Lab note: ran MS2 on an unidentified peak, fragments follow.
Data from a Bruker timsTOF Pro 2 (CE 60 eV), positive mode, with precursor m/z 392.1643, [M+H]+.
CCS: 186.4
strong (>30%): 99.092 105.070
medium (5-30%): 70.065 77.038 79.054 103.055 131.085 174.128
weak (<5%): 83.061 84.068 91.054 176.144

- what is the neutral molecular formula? C19H25N3O4S
- Predicted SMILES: Cc1ccccc1CCCN1CCN(S(=O)(=O)c2ccc(C(N)=O)o2)CC1
